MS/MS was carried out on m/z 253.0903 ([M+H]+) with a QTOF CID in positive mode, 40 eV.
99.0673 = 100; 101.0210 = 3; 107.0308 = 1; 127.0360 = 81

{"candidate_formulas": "C13H14ClFN2 (+0.3 ppm), C11H10F2N4O (+3.0 ppm), C9H16O8 (-5.9 ppm); 18 CHNOPSFCl formulas within 10 ppm", "formula": "C11H10F2N4O", "smiles": "Cn1cnnc1NC(=O)Cc1ccc(F)cc1F"}
